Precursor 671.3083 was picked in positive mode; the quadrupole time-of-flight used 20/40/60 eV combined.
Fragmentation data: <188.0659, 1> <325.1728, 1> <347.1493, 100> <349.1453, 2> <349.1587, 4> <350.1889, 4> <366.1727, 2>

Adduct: [2M+Na]+
What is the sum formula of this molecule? C18H20N4O2
